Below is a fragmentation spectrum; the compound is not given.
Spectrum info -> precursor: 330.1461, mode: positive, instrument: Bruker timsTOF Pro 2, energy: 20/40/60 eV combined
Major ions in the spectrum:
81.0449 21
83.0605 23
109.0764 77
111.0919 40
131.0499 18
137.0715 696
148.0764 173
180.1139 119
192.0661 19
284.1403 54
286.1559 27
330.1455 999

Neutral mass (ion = [M+H]+): 330.1461 - 1.0073 = 329.1388 Da.
The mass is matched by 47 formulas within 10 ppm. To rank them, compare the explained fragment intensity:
C17H19N3O4 +3.9 ppm, 100%
C12H20ClN7O2 +6.5 ppm, 100%
C10H19N9O2S +1.8 ppm, 98%
Candidate C17H19N3O4 preferred (+3.9 ppm, RDBE 10); candidates such as C12H20ClN7O2 achieve the same coverage only with more heteroatom kinds.
Main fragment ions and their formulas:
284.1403 C16H18N3O2+, loss of formic acid (or H2O + CO) (CH2O2)
180.1139 C9H14N3O+, loss of C8H6O3
148.0764 C9H10NO+, loss of C8H10N2O3
137.0715 C7H9N2O+, loss of C10H11NO3
109.0764 C6H9N2+, loss of C11H11NO4
The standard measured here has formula C17H19N3O4 and structure CCc1cc(C(=O)N2CCOc3ccccc3C2C(=O)O)n(C)n1.
